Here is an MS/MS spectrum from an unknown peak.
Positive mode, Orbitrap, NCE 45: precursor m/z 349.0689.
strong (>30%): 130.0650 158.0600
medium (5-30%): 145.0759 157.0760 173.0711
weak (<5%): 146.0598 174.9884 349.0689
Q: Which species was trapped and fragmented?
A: [M+H]+
Q: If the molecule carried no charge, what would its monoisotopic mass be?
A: 348.0602
Q: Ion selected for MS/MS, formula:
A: C16H17N2O3S2+
Q: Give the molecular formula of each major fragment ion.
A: 174.9884 C6H7O2S2+, 173.0711 C10H9N2O+, 158.0600 C10H8NO+, 157.0760 C10H9N2+, 145.0759 C9H9N2+, 130.0650 C9H8N+
Q: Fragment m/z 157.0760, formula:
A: C10H9N2+
Q: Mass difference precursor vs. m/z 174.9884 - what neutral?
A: C10H10N2O
Q: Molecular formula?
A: C16H16N2O3S2
Q: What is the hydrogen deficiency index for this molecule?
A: 10
Q: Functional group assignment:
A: sulfonamide, pyridine, furan, thiophene
Q: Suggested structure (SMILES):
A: CCc1ccc(S(=O)(=O)NCc2cccnc2-c2ccco2)s1
